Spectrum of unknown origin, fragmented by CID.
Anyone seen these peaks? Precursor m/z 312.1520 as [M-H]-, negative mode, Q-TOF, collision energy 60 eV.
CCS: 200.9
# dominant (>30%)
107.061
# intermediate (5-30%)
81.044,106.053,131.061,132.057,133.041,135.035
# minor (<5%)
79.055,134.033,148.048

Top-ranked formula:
C18H20FN3O
Translate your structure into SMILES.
O=C(NCC1(Cc2ccc(F)cc2)CC1)c1c[nH]nc1C1CC1
